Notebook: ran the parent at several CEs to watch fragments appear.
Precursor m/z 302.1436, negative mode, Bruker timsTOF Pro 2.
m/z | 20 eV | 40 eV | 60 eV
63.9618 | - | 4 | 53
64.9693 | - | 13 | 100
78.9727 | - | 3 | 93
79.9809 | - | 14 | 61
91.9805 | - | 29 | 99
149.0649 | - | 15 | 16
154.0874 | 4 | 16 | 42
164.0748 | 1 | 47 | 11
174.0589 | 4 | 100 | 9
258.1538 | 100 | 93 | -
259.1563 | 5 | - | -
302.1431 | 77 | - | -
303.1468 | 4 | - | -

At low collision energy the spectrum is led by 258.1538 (C13H24NO2S-); at high energy, 64.9693 (HO2S-) takes over.
- Ion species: [M-H]-
- Major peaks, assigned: 258.1538 C13H24NO2S-; 174.0589 C7H12NO2S-; 164.0748 C6H14NO2S-; 154.0874 C8H12NO2-; 149.0649 C6H13O2S-; 91.9805 CH2NO2S-; 79.9809 H2NO2S-; 78.9727 HNO2S-
- State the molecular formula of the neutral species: C14H25NO4S
- Structure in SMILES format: C(=O)(O)C12CCCC1N(S(=O)(=O)CCC(C)(C)C)CC2
